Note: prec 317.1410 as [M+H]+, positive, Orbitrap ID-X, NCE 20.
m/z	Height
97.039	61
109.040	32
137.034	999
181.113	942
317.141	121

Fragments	181.113 C10H14FN2+; 137.034 C6H5N2O2+; 97.039 C4H5N2O+
Formula	C16H17FN4O2
Groups	amide, aniline nitrogen, benzene ring, piperazine, aryl fluoride
Smiles	c1(N2CCN(C(=O)Cn3ncccc3=O)CC2)ccc(F)cc1
